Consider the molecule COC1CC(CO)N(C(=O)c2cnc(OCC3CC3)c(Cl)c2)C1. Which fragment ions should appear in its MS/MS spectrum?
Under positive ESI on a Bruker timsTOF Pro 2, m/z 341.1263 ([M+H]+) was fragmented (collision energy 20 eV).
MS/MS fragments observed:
# major, over 30%
114.0916, 210.0321, 341.1269
# moderate, 5 to 30%
82.0653, 155.9853, 269.0685, 287.0796, 323.1166
Ion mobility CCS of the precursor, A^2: 185.8
